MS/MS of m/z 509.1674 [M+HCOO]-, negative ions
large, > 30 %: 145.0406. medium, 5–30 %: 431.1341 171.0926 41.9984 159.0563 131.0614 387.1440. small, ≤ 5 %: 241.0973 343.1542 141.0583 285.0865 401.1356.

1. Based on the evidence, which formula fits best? C24H24N4O6
2. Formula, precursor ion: C25H25N4O8-
3. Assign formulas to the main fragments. 431.1341 C23H19N4O5-, 171.0926 C11H11N2-, 145.0406 C8H5N2O-
4. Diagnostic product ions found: 41.9984 = cyanate
5. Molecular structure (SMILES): COC(=O)C(CC1(O)c2ccccc2N2C(=O)C(C)(C)N(O)C21)n1cnc2ccccc2c1=O
6. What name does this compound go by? Tryptoquivaline R
7. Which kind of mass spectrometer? Orbitrap ID-X, MSn scans merged into one pseudo-MS2
8. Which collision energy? NCE 15/20/40/60 merged
